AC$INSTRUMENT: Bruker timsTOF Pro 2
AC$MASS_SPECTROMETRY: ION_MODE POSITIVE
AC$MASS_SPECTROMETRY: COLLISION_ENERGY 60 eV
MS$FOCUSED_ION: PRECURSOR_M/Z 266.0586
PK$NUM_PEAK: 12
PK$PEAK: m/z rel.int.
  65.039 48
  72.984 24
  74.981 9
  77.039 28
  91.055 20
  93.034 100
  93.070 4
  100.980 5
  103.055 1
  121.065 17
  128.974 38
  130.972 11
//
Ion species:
[M+H-CH3OH]+
Q: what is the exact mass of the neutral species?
297.0768
What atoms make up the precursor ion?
C13H13ClNO3+
Q: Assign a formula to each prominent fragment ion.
128.974 C5H2ClO2+, 93.034 C6H5O+, 77.039 C6H5+, 72.984 C3H2Cl+, 65.039 C5H5+
Looking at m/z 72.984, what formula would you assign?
C3H2Cl+
Assign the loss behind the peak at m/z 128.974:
C8H11NO
Give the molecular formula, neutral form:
C14H16ClNO4
What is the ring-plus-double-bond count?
7
Substructures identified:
ester, amide, methoxy, furan, aryl chloride
Resolved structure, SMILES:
COC(=O)C1C2CCC(C2)C1NC(=O)c1ccc(Cl)o1
Name:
methyl 3-(5-chlorofuran-2-amido)bicyclo[2.2.1]heptane-2-carboxylate
